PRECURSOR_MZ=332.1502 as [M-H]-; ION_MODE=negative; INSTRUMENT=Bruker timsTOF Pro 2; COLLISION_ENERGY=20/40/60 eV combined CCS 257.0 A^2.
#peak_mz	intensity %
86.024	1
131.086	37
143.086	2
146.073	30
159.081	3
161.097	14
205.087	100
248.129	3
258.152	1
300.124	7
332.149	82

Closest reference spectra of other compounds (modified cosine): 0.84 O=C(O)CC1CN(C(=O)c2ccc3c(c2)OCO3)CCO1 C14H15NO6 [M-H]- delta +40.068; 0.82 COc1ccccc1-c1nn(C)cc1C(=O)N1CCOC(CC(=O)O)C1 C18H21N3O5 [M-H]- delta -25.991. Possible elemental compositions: C18H23NO5 (-0.4 ppm), C14H19F4N5 (-0.5 ppm), C11H20FN7O4 (+4.2 ppm), C22H23NS (+7.1 ppm); 38 CHNOPSFCl formulas within 10 ppm. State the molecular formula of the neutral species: C18H23NO5. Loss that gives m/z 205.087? C6H9NO2. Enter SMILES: COc1cc(C2(C(=O)N3CCOC(CC(=O)O)C3)CC2)ccc1C.
